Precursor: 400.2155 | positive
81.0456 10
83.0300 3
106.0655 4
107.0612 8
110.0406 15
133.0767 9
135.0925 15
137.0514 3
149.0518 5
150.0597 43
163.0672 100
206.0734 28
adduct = [M+H]+
neutral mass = 399.2071
formula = C21H26FN5O2
fragments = 206.0734 C10H9FN3O+, 163.0672 C9H8FN2+, 150.0597 C8H7FN2+, 149.0518 C8H6FN2+, 106.0655 C7H8N+
rdbe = 11
smiles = CC(C)n1nccc1C1OCCCC1C(=O)NCCc1nc2cc(F)ccc2[nH]1
name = (2R,3R)-N-[2-(5-fluoro-1H-1,3-benzodiazol-2-yl)ethyl]-2-[1-(propan-2-yl)-1H-pyrazol-5-yl]oxane-3-carboxamide
instrument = Bruker timsTOF Pro 2
collision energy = 60 eV
ccs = 192.5
